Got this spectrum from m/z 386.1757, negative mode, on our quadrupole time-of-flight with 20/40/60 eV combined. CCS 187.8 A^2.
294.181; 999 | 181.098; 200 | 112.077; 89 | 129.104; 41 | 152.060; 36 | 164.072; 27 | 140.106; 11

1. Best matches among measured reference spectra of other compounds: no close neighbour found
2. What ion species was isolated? [M+HCOO]-
3. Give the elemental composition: C16H27N3O3S
4. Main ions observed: 294.181 C15H24N3O3-; 181.098 C9H13N2O2-; 112.077 C6H10NO-
5. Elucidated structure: CCNC(=O)CN(CC)C(=O)C1CSCN1C(=O)C1CCCC1
